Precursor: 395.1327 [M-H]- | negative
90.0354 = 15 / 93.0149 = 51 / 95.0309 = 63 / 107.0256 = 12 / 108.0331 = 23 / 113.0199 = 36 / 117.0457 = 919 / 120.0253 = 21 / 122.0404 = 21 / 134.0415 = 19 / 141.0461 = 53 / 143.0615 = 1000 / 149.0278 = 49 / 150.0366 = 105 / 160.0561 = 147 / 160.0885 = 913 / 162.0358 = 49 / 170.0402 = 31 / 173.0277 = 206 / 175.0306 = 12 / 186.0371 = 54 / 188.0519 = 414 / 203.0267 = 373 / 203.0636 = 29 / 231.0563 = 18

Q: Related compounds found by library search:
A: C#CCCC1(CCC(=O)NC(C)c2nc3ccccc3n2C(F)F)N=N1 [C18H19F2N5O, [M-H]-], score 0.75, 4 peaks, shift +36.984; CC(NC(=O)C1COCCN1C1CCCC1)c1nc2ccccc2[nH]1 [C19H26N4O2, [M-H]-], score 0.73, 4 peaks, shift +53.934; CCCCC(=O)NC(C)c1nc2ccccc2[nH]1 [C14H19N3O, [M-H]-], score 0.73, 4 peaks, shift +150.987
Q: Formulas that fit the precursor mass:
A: C21H18F2N4O2 (+0.5 ppm), C16H24N6O2S2 (-0.6 ppm), C14H15F3N10O (+4.4 ppm); 149 CHNOPSFCl formulas within 10 ppm
Q: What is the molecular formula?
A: C21H18F2N4O2
Q: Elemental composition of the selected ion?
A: C21H17F2N4O2-
Q: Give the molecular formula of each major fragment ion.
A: 188.0519 C11H7FNO-; 162.0358 C9H5FNO-; 160.0885 C9H10N3-; 160.0561 C10H7FN-; 143.0615 C9H7N2-; 141.0461 C9H5N2-; 117.0457 C7H5N2-; 93.0149 C6H2F-
Q: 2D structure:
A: CC(NC(=O)CCc1ncc(-c2c(F)cccc2F)o1)c1nc2ccccc2[nH]1
Q: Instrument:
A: Bruker timsTOF Pro 2
Q: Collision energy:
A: 60 eV
Q: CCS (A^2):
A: 183.0
